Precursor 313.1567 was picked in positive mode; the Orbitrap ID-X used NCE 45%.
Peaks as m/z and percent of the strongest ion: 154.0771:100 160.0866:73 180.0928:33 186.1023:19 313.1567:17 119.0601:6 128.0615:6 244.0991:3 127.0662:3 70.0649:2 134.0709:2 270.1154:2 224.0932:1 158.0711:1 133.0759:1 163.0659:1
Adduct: [M+H]+
Neutral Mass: 312.1499
Precursor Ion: C16H18FN6+
Formula: C16H17FN6
Rdbe: 11
Groups: aniline nitrogen; benzene ring; piperazine; imidazole; pyrimidine; aryl fluoride
Smiles: Cc1ncnc(N2CCN(c3nc4ccccc4[nH]3)CC2)c1F
